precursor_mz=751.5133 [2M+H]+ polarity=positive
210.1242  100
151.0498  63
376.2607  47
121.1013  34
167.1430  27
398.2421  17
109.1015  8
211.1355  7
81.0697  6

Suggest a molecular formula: C21H33N3O3
Structure, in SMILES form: CCCN(C(=O)c1cn2c(n1)COCC2)C1CC(OCC)C12CCCCC2
Which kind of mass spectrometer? Bruker timsTOF Pro 2
Which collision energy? 60 eV
Collision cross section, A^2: 269.9
